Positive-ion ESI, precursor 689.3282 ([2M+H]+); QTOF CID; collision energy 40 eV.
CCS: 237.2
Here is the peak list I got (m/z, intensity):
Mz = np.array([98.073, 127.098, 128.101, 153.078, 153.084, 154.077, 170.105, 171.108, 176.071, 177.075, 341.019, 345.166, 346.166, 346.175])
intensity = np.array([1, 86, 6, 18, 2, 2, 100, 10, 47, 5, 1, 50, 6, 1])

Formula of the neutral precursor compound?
C16H20N6O3
Proposed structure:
CCn1cnnc1CNC(=O)NC(C)c1ccc2c(c1)NC(=O)CO2
